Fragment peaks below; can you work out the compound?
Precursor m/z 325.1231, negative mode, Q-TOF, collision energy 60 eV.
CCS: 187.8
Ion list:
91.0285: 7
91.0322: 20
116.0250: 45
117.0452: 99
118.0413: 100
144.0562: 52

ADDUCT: [M-H]-
FORMULA: C18H19ClN4
SMILES: N#Cc1ccc(NC2CCN(Cc3ccc(Cl)cc3)CC2)nc1
